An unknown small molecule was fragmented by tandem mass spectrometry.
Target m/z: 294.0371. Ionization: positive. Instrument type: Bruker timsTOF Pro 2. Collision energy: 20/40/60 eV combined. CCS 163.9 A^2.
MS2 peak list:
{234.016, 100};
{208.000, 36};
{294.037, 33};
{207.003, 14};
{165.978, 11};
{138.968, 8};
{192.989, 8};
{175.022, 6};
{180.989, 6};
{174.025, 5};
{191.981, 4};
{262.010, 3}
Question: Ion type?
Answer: [M+H]+
Question: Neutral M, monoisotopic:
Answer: 293.0293
Question: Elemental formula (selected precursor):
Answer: C12H12N3O2S2+
Question: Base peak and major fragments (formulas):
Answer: 262.010 C11H8N3OS2+, 234.016 C10H8N3S2+, 208.000 C8H6N3S2+, 192.989 C8H5N2S2+, 191.981 C8H4N2S2+
Question: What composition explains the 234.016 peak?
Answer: C10H8N3S2+
Question: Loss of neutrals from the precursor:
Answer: CH4O (methanol) to 262.010
Question: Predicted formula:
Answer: C12H11N3O2S2
Question: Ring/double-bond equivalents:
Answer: 9
Question: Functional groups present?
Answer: amide, methoxy, benzene ring, thiazole
Question: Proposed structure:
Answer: COC(C)C(=O)Nc1nc2ccc3scnc3c2s1
